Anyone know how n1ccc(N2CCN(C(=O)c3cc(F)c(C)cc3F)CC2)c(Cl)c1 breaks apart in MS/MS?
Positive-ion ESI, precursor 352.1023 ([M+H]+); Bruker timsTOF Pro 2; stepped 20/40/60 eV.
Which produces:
Dominant [above 30% of base peak]: m/z 155.031 [C8H5F2O+] / 224.089 [C12H12F2NO+] / 352.103 [C17H17ClF2N3O+]
Intermediate [5-30%]: m/z 127.036 [C7H5F2+]
Minor [below 5%]: m/z 101.020 / 127.019 / 160.056 [C10H7FN+] / 204.083 [C12H11FNO+]
CCS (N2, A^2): 183.0
